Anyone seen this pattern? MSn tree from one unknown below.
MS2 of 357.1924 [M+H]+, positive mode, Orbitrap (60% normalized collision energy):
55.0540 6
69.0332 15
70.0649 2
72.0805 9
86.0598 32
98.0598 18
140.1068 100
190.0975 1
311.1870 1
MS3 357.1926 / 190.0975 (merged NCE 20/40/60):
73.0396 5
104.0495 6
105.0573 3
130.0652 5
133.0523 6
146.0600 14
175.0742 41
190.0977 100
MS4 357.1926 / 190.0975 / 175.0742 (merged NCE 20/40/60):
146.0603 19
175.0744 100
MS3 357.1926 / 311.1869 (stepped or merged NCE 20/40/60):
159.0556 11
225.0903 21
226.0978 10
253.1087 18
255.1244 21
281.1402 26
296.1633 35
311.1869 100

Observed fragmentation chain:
C19H25N4O3+, minus C9H13NO2 gives C10H12N3O+, minus CH3 gives C9H9N3O+
C19H25N4O3+, minus CH2O2 gives C18H23N4O+
formula: C19H24N4O3
smiles: COc1ccccc1-c1cc(NC(=O)C(C(C)C)N2CCCC2=O)n[nH]1
